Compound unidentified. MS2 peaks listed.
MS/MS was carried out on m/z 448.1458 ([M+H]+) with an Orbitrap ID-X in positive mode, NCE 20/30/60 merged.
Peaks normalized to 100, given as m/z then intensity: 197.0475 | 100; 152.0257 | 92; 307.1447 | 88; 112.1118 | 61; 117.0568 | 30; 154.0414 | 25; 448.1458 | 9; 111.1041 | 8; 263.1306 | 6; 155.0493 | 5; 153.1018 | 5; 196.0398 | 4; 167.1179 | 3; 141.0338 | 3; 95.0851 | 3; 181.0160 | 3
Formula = C22H26ClN3O3S
Smiles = Cc1cc(Cl)ccc1N(CC(=O)NN=C1CCCCCC1)S(=O)(=O)c1ccccc1
